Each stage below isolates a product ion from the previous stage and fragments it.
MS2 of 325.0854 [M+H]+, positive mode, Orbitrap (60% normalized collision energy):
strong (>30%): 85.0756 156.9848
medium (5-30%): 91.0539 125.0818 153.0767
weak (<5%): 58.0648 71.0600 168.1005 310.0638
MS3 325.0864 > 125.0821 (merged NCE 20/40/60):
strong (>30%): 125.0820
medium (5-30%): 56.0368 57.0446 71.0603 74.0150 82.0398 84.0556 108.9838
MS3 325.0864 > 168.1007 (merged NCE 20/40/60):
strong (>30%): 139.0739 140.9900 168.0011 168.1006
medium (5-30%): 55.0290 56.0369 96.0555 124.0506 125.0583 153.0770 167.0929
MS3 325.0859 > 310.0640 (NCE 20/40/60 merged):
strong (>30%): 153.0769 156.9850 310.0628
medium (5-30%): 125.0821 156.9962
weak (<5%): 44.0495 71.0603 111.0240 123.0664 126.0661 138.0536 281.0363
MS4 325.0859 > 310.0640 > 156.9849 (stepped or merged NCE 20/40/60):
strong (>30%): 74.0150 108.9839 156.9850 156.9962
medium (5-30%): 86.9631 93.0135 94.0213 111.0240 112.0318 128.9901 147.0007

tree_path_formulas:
C14H15ClFN4O2+ -(C9H6ClFO2)-> C5H9N4+
C14H15ClFN4O2+ -(C7H3ClFO)-> C7H12N4O+
C14H15ClFN4O2+ -(CH3)-> C13H12ClFN4O2+ -(C6H9N4O)-> C7H3ClFO+
{"formula": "C14H14ClFN4O2", "smiles": "COc1ncc(NC(=O)c2ccc(F)cc2Cl)c(N(C)C)n1"}
